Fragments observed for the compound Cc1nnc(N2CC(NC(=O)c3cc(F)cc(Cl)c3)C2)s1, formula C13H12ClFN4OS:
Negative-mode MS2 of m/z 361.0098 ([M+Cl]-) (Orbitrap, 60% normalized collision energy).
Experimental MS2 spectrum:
128.990:100 57.975:55 41.998:41[CNO-]
